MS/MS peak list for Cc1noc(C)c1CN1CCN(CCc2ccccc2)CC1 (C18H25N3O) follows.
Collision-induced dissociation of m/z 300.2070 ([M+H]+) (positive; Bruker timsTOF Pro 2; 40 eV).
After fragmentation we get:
high (30-100%): m/z 68.050 [C4H6N+]; 110.060 [C6H8NO+]; 105.070 [C8H9+]; 191.155 [C12H19N2+]; 128.107
mid (5-30%): m/z 99.092 [C5H11N2+]; 189.139 [C12H17N2+]; 160.112 [C11H14N+]; 134.097 [C9H12N+]
low (0-5%): m/z 110.097 [C7H12N+]; 148.113 [C10H14N+]; 84.068 [C4H8N2+]; 77.039 [C6H5+]; 79.054 [C6H7+]; 103.055 [C8H7+]
Ion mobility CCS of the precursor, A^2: 176.4
